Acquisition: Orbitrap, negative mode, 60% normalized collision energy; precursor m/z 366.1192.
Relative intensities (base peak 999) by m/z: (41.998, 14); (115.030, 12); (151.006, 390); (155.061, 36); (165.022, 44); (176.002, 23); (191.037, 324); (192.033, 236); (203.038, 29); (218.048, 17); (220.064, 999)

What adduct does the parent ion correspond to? [M-H]-
Top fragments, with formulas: 220.064 C11H11ClN3-, 192.033 C9H7ClN3-, 191.037 C10H8ClN2-, 165.022 C8H6ClN2-, 151.006 C7H4ClN2-
Anyone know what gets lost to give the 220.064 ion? C7H8F2O
Molecular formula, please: C18H20ClF2N3O
SMILES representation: O=C(C1CCC(F)(F)CC1)N1CCCC1c1nc2ccc(Cl)cc2[nH]1
